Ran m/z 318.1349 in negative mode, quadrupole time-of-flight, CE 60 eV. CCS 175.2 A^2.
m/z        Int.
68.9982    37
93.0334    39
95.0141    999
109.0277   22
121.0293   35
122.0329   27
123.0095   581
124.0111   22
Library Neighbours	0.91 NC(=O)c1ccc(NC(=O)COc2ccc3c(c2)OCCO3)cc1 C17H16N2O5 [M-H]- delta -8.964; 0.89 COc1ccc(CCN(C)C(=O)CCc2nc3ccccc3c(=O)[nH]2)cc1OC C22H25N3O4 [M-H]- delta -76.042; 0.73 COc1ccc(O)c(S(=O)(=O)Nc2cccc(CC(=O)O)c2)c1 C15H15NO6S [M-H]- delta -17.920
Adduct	[M-H]-
Neutral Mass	319.1420
Formula	C17H21NO5
Fragments	123.0095 C6H3O3-, 121.0293 C7H5O2-, 95.0141 C5H3O2-, 93.0334 C6H5O-, 68.9982 C3HO2-
Smiles	O=C(C1COc2ccc(O)cc2O1)N1CC(C2CCOCC2)C1
